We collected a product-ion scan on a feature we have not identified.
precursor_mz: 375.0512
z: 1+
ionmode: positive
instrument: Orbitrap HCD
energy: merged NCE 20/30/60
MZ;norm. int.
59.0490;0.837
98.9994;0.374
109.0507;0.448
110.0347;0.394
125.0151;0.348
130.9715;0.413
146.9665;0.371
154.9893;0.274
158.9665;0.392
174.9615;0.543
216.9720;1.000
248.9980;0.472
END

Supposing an [M+H]+ ion, M works out to 375.0512 - 1.0073 = 374.0439 Da.
At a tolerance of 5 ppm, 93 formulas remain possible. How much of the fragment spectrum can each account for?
C11H19O10PS +0.7 ppm, 86%
C13H16FN4O2PS2 +0.8 ppm, 86%
C9H13F3N6O3S2 -0.9 ppm, 92%
C13H15ClN4O5S -3.3 ppm, 100%
Best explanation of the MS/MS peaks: C13H15ClN4O5S (-3.3 ppm, RDBE 8).
Working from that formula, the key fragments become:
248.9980 C9H10ClO4S+, loss of C4H6N4O
216.9720 C8H6ClO3S+, loss of C5H10N4O2
174.9615 C6H4ClO2S+, loss of C7H12N4O3
158.9665 C6H4ClOS+, loss of C7H12N4O4
130.9715 C5H4ClS+, loss of C8H12N4O5
110.0347 C4H4N3O+, loss of C9H12ClNO4S
109.0507 C4H5N4+, loss of C9H11ClO5S
98.9994 C5H4Cl+, loss of C8H12N4O5S
59.0490 C3H7O+, loss of C10H9ClN4O4S
All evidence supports C13H15ClN4O5S with the connectivity COCCOc1ccc(Cl)cc1S(=O)(=O)NC(=O)c1cnnn1C.
